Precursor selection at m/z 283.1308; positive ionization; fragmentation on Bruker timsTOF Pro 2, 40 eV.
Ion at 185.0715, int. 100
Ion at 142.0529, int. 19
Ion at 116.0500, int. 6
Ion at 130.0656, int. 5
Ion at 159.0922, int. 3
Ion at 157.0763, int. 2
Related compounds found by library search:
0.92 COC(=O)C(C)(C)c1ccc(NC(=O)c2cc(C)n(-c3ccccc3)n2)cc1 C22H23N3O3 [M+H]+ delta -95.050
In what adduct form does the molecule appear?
[M+H]+
State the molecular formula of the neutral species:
C14H14N6O
Precursor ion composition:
C14H15N6O+
Which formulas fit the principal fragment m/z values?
185.0715 C11H9N2O+; 159.0922 C10H11N2+; 142.0529 C9H6N2+
Structural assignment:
n1ncn(C)c1NC(=O)c1cc(C)n(-c2ccccc2)n1
What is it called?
5-methyl-N-(4-methyl-4H-1,2,4-triazol-3-yl)-1-phenyl-1H-pyrazole-3-carboxamide
